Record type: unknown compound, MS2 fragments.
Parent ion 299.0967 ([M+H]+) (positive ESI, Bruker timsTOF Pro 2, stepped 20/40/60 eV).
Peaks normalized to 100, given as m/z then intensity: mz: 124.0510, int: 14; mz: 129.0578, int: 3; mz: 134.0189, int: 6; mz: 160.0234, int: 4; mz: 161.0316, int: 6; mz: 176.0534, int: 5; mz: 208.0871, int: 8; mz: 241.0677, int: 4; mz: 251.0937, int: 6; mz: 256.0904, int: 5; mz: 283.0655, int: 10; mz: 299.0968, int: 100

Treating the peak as [M+H]+ leaves a neutral of 299.0967 - 1.0073 = 298.0894 Da.
The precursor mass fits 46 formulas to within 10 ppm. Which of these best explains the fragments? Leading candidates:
C7H16ClFN8S +1.0 ppm, 77%
C9H13F3N4O4 +1.8 ppm, 72%
C15H14N4OS +2.0 ppm, 86%
Formula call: C15H14N4OS | +2.0 ppm | RDBE 11
Sub-formulas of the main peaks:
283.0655 C14H11N4OS+, loss of CH4
251.0937 C14H11N4O+, loss of methanethiol (CH4S)
134.0189 C8H6S+, loss of C7H9N4O
Interpreted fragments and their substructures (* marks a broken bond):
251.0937 *c1ccc(C=Cc2nc3c(cnn3C)c(=O)[nH]2)cc1
134.0189 *C=Cc1ccc(S*)cc1
Solution: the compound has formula C15H14N4OS and SMILES CSc1ccc(C=Cc2nc3c(cnn3C)c(=O)[nH]2)cc1.
